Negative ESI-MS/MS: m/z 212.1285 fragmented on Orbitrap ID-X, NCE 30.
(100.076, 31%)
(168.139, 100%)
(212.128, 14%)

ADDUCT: [M-H]-
NEUTRAL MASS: 213.1365
CANDIDATE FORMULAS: C11H19NO3 (-3.4 ppm)
FORMULA: C11H19NO3
FRAGMENTS: 168.139 C10H18NO-, 100.076 C5H10NO-
NEUTRAL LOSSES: CO2 (carbon dioxide) to 168.139
SMILES: C(=O)(O)C1CCCN(C(=O)C(C)(C)C)C1
